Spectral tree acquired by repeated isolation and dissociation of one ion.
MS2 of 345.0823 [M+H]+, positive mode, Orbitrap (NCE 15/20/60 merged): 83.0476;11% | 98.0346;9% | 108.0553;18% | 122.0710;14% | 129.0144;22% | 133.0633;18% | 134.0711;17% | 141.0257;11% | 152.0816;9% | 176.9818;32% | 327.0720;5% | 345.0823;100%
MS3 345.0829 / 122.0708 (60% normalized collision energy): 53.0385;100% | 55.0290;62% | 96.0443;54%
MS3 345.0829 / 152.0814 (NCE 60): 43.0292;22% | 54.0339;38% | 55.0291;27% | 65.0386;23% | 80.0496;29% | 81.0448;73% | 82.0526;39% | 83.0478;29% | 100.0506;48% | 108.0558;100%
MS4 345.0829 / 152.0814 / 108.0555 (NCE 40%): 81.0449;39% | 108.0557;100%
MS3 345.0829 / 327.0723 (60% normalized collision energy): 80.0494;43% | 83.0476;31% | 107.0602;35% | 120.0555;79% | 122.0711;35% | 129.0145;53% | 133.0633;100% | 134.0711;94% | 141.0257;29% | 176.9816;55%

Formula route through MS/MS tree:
C13H15F2N4O3S+, minus C7H7F2NO3S gives C6H8N3+
C13H15F2N4O3S+, minus C6H5F2NO2S gives C7H10N3O+, minus C2H4O gives C5H6N3+
C13H15F2N4O3S+, minus H2O gives C13H13F2N4O2S+
Question: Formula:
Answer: C13H14F2N4O3S
Question: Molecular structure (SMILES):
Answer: O=S(=O)(NCC1CCC(c2ncn[nH]2)O1)c1ccc(F)cc1F
